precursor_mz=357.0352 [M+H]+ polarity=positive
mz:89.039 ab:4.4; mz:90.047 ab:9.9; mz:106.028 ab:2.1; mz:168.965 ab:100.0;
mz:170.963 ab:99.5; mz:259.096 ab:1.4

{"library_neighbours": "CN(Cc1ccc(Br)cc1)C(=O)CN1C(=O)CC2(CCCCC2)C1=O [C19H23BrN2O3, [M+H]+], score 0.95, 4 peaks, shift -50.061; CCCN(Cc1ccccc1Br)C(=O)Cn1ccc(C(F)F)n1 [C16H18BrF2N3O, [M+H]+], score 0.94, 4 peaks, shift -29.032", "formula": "C16H13BrN4O", "precursor_ion": "C16H14BrN4O+", "name": "N-{1-[(2-bromophenyl)methyl]-1H-pyrazol-5-yl}pyridine-3-carboxamide", "smiles": "O=C(Nc1ccnn1Cc1ccccc1Br)c1cccnc1", "instrument": "Bruker timsTOF Pro 2", "collision_energy": "40 eV", "ccs": "172.1"}
